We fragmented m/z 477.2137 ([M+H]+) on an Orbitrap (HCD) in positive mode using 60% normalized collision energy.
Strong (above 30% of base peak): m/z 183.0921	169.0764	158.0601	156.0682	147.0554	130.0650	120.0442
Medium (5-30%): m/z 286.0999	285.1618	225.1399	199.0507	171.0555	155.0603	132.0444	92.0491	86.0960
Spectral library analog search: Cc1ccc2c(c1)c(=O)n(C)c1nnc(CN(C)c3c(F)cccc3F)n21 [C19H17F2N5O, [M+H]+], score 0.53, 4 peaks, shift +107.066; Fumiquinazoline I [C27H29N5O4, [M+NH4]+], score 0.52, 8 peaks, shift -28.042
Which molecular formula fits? C26H28N4O5
Precursor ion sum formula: C26H29N4O5+
Fragmentation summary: 169.0764 C11H9N2+; 158.0601 C10H8NO+; 156.0682 C10H8N2+; 147.0554 C8H7N2O+; 130.0650 C9H8N+
Compound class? Amino acids, peptides, and analogues
Annotated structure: COC(=O)C(CC1(O)c2ccccc2N2C(=O)C(CC(C)C)NC21)n1cnc2ccccc2c1=O
